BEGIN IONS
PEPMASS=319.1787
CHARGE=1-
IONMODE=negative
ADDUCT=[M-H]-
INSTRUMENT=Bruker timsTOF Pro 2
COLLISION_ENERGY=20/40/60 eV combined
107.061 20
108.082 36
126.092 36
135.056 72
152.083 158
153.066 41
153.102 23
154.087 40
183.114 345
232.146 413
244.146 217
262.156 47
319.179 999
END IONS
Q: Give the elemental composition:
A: C16H24N4O3
Q: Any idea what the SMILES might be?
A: O=C(CCc1cncn1C)N1CC2COCCC2(C(=O)NC)C1
